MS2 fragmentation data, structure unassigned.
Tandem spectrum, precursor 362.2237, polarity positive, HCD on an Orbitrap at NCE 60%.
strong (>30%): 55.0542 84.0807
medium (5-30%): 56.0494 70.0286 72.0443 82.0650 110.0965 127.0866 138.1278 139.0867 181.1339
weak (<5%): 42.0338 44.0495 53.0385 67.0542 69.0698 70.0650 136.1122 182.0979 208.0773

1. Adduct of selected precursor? [M+H]+
2. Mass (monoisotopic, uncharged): 361.2166
3. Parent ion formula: C20H29FN3O2+
4. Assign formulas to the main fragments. 139.0867 C7H11N2O+; 127.0866 C6H11N2O+; 84.0807 C5H10N+; 70.0286 C3H4NO+; 55.0542 C4H7+
5. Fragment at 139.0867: C7H11N2O+
6. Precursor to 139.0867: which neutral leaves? C13H18FNO
7. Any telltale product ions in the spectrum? 84.0807 = tetrahydropyridinium (piperidine type)
8. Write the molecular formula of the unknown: C20H28FN3O2
9. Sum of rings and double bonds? 8
10. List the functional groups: tertiary amine, urea, benzene ring, piperidine, morpholine, aryl fluoride
11. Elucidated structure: O=C(NC1CCN(CC2CC2)CC1)N1CCOC(c2cccc(F)c2)C1
